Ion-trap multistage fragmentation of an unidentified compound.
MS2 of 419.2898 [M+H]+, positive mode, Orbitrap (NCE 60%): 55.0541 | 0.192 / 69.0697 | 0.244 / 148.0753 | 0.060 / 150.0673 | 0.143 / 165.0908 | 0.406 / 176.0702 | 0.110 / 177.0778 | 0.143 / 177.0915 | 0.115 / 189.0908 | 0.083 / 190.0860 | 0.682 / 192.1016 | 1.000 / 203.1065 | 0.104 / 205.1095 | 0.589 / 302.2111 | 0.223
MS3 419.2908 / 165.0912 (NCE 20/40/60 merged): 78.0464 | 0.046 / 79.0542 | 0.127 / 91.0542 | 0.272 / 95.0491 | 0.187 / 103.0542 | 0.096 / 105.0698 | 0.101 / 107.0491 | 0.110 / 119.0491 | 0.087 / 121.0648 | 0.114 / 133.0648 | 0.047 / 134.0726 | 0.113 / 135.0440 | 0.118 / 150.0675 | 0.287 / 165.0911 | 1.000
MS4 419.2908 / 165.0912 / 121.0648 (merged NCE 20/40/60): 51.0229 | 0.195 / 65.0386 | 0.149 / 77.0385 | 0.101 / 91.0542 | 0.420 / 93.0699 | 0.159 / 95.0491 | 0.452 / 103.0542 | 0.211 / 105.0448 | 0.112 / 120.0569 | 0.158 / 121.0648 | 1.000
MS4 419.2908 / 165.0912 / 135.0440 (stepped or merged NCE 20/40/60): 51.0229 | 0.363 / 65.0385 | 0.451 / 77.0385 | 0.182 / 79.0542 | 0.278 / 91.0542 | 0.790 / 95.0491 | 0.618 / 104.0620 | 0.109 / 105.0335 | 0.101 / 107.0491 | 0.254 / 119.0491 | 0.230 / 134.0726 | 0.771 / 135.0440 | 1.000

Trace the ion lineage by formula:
C24H39N2O4+, minus C14H26N2O2 gives C10H13O2+, minus C2H4O gives C8H9O+
C24H39N2O4+, minus C14H26N2O2 gives C10H13O2+, minus C2H6 gives C8H7O2+
Molecular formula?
C24H38N2O4
Chemical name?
Valbenazine
SMILES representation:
C1Cc2cc(OC)c(OC)cc2C2CC(OC(=O)C(N)C(C)C)C(CC(C)C)CN12
